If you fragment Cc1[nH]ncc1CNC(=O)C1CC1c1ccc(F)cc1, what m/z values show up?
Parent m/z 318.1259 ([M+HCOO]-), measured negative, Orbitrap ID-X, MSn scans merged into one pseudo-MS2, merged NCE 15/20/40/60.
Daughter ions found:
41.9983  13
44.9977  100
178.0673  15
272.1207  10
